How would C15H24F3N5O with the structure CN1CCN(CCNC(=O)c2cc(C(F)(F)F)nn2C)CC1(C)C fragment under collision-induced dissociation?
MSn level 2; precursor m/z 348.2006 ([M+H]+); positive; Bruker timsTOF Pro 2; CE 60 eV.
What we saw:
177.028 100 C6H4F3N2O+
220.070 9 C8H9F3N3O+
CCS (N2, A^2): 181.9
